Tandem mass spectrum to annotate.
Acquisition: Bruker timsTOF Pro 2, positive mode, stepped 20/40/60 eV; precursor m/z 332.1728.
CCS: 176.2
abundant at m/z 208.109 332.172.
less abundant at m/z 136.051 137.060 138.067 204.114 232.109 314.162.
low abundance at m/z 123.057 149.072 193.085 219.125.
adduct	[M+H]+
formula	C16H21N5O3
smiles	COc1cc(N2CCCC(O)(Cc3nc(C4CC4)no3)C2)ncn1
name	3-[(3-cyclopropyl-1,2,4-oxadiazol-5-yl)methyl]-1-(6-methoxypyrimidin-4-yl)piperidin-3-ol
